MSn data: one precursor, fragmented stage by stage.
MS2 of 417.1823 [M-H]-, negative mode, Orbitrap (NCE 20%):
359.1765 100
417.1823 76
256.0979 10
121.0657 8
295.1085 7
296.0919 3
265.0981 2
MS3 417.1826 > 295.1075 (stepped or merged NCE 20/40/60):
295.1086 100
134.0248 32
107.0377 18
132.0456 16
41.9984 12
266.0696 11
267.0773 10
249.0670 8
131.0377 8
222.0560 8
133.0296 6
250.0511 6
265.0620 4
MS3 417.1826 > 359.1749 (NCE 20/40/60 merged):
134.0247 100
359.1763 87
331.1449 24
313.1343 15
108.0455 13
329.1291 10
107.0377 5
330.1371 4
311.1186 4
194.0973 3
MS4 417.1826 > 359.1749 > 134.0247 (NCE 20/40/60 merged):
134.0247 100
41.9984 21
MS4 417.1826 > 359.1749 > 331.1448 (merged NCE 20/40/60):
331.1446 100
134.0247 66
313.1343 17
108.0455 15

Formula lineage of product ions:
C25H25N2O4- -(C8H10O)-> C17H15N2O3-
C25H25N2O4- -(C2H2O2)-> C23H23N2O2- -(C16H19N)-> C7H4NO2-
C25H25N2O4- -(C2H2O2)-> C23H23N2O2- -(C2H4)-> C21H19N2O2-
Formula: C25H26N2O4
Smiles: CCOc1ccccc1NC(=O)c1cccc(NC(=O)COc2c(C)cccc2C)c1
